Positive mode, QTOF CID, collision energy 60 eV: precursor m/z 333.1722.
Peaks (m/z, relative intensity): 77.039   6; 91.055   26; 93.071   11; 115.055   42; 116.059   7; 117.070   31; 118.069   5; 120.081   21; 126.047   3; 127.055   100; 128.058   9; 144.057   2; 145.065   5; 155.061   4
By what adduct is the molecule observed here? [M+H]+. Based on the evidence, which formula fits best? C20H20N4O. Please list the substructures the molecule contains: amide; benzene ring. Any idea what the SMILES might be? O=C(NCc1ccccc1Cn1cncn1)C1CC1c1ccccc1.
